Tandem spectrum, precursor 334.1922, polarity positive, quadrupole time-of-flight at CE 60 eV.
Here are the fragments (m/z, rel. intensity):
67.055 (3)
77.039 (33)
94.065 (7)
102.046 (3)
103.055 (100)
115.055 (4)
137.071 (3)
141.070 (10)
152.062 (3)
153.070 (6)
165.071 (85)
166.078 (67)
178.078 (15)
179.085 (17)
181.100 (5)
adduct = [M+H]+
formula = C21H23N3O
smiles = N#CC1CCN(C(=O)NC(Cc2ccccc2)c2ccccc2)CC1
